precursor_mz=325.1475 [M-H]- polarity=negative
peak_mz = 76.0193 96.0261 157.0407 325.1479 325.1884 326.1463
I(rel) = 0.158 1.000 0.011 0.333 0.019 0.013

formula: C18H19FN4O
fragments: 96.0261 C5H3FN-, 76.0193 C5H2N-
smiles: CN(C)CCn1ccc2ccc(NC(=O)c3ccncc3F)cc21
instrument: Bruker timsTOF Pro 2
collision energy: stepped 20/40/60 eV
ccs: 183.9
